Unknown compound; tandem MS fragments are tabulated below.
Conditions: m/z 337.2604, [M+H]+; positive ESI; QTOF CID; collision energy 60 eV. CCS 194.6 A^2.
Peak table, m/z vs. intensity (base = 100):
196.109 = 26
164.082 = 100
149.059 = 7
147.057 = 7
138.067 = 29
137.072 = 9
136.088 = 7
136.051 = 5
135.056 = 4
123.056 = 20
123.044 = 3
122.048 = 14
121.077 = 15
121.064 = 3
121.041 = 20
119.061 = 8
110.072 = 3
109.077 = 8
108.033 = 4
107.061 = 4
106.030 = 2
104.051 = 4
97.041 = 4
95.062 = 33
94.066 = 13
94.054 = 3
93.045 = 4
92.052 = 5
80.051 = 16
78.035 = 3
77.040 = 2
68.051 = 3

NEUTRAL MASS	336.2525
PRECURSOR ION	C18H33N4O2+
FRAGMENTS	196.109 C9H14N3O2+, 164.082 C8H10N3O+, 138.067 C6H8N3O+, 123.056 C6H7N2O+, 121.077 C7H9N2+, 121.041 C6H5N2O+, 95.062 C5H7N2+, 80.051 C5H6N+
FORMULA	C18H32N4O2
RDBE	5
GROUPS	methoxy; urea; pyrazole
SMILES	C(COC)n1nc(C)c(NC(=O)NCC2(C)CCCCCC2)c1C
